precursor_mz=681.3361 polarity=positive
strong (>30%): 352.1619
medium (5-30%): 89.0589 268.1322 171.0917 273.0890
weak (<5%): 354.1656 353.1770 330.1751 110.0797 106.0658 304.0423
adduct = [2M+Na]+
formula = C18H23N3O3
smiles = COc1ccccc1CC1CCCN1C(=O)CCc1nc(C)no1
instrument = Bruker timsTOF Pro 2
collision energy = 60 eV
ccs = 240.4
